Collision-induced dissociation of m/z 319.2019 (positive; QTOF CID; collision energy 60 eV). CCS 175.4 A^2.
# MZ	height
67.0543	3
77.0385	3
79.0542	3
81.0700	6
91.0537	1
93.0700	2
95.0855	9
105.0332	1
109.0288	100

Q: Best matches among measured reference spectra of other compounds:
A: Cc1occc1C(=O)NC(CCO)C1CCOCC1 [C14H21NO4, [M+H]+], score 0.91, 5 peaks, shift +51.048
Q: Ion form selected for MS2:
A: [M+H-H2O]+
Q: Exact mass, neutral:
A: 336.2049
Q: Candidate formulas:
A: C18H28N2O4 (+0.8 ppm), C13H29ClN6O2 (+3.4 ppm), C12H29N6O3P (+3.9 ppm), C18H31ClF2O (+6.1 ppm), C21H30ClF (+9.5 ppm); 25 CHNOPSFCl formulas within 10 ppm
Q: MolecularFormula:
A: C18H28N2O4
Q: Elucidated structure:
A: Cc1occc1C(=O)NCC(=O)NC1(CO)CC(C)CC(C)(C)C1
